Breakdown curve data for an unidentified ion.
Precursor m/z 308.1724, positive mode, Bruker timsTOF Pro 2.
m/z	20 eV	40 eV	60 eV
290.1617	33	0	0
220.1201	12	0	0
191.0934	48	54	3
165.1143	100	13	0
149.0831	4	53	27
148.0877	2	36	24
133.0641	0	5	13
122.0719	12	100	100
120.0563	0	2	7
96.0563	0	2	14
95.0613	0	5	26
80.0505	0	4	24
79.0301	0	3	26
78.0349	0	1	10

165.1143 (C8H13N4+) rules the low-energy spectrum, and 122.0719 (C6H8N3+) rules the high-energy one.
Adduct: [M+H]+
Fragments: 290.1617 C14H20N5O2+, 220.1201 C10H14N5O+, 191.0934 C9H11N4O+, 165.1143 C8H13N4+, 149.0831 C7H9N4+, 148.0877 C8H10N3+, 122.0719 C6H8N3+, 96.0563 C4H6N3+
Formula: C14H21N5O3
Smiles: CCC(CNC(=O)N1CCN(c2ncccn2)CC1)C(=O)O
Name: 2-({[4-(pyrimidin-2-yl)piperazine-1-carbonyl]amino}methyl)butanoic acid
